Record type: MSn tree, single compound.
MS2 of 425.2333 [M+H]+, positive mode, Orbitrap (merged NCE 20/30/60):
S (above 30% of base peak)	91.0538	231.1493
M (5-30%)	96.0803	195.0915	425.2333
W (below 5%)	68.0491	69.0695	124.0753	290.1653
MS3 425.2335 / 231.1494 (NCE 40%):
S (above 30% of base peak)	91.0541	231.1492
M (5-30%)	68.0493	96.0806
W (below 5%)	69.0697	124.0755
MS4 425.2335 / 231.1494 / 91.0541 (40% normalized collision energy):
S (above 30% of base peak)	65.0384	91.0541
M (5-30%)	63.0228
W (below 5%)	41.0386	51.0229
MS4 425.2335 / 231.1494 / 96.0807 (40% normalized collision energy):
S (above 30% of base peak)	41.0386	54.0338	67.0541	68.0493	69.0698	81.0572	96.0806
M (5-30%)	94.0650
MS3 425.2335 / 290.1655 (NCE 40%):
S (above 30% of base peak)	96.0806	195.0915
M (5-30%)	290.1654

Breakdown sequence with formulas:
C27H29N4O+, minus C13H10N2 gives C14H19N2O+, minus C7H12N2O gives C7H7+
C27H29N4O+, minus C13H10N2 gives C14H19N2O+, minus C8H9NO gives C6H10N+
C27H29N4O+, minus C8H9NO gives C19H20N3+
Question: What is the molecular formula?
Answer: C27H28N4O
Question: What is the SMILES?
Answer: O=C(NCc1ccccc1)C(C1CCNCC1)n1c(-c2ccccc2)nc2ccccc21
